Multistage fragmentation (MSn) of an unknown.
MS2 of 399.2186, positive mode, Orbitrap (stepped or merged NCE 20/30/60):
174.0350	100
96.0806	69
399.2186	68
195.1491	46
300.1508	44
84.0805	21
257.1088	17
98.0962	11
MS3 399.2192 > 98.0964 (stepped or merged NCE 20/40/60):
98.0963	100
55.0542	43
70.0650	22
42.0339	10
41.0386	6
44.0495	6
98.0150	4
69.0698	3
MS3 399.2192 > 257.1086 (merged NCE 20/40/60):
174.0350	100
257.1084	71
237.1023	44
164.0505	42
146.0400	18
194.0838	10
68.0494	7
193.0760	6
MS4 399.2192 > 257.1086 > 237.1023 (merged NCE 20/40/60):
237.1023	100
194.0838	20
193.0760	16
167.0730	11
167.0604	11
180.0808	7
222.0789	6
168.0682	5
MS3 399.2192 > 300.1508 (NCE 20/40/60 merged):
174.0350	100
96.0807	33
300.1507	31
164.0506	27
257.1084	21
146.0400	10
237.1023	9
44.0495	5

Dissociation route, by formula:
C22H28FN4O2+ -(C16H16FN3O2)-> C6H12N+
C22H28FN4O2+ -(C7H14N2O)-> C15H14FN2O+ -(FH)-> C15H13N2O+
C22H28FN4O2+ -(C5H9NO)-> C17H19FN3O+
1. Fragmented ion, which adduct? [M+H]+
2. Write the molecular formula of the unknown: C22H27FN4O2
3. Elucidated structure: CN(C(=O)c1cc2cccnc2cc1F)C1CCN(CC(=O)N2CCCC2)CC1
4. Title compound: 7-fluoro-N-methyl-N-{1-[2-oxo-2-(pyrrolidin-1-yl)ethyl]piperidin-4-yl}quinoline-6-carboxamide
